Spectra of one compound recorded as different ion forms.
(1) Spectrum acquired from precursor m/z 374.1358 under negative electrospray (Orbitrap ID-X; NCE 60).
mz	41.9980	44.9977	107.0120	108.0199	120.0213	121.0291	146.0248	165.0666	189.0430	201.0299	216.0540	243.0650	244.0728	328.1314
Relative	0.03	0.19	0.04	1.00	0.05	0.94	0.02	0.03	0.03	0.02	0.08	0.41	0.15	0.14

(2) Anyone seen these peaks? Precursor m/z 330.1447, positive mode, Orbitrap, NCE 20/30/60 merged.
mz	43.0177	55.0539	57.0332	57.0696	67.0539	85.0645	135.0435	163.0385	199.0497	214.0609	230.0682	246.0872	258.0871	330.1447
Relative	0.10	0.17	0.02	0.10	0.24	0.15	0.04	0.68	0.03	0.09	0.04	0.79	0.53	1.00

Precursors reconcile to 329.1376 from 374.1358 as [M+HCOO]-, 329.1374 from 330.1447 as [M+H]+.
Formula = C17H19N3O4
Fragments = from the [M+HCOO]- precursor, 328.1314 C17H18N3O4-, 244.0728 C12H10N3O3-, 121.0291 C7H5O2-, 108.0199 C4H2N3O-, 44.9977 CHO2-
Smiles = COC(=O)c1ccc(C(=O)Nc2cnn(C3CCOCC3)c2)cc1
